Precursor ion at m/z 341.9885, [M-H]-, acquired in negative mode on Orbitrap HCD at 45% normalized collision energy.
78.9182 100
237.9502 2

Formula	C15H10BrN3O2
Fragments	78.9182 Br-
Smiles	O=C(Nc1cc(-c2ccccn2)no1)c1ccccc1Br
Name	2-BROMO-N-[3-(PYRIDIN-2-YL)-1,2-OXAZOL-5-YL]BENZAMIDE
